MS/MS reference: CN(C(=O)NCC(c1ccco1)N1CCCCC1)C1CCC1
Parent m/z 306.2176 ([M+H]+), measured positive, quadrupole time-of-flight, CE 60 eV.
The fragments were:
m/z 65.039 | ab 0.032 | ion C5H5+; m/z 67.055 | ab 0.032 | ion C5H7+; m/z 70.066 | ab 0.037 | ion C4H8N+; m/z 78.034 | ab 0.032 | ion C5H4N+; m/z 80.050 | ab 0.399 | ion C5H6N+; m/z 81.033 | ab 0.218 | ion C5H5O+; m/z 82.065 | ab 0.424 | ion C5H8N+; m/z 83.049 | ab 0.117 | ion C5H7O+; m/z 84.081 | ab 1.000 | ion C5H10N+; m/z 86.097 | ab 0.458 | ion C5H12N+; m/z 91.055 | ab 0.081 | ion C7H7+; m/z 92.050 | ab 0.080 | ion C6H6N+; m/z 94.065 | ab 0.047 | ion C6H8N+; m/z 95.050 | ab 0.038 | ion C6H7O+; m/z 108.044 | ab 0.246 | ion C6H6NO+; m/z 110.060 | ab 0.219 | ion C6H8NO+; m/z 112.076 | ab 0.262 | ion C6H10NO+; m/z 118.028 | ab 0.057 | ion C7H4NO+; m/z 120.080 | ab 0.030 | ion C8H10N+; m/z 122.058 | ab 0.054 | ion C7H8NO+
CCS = 175.1
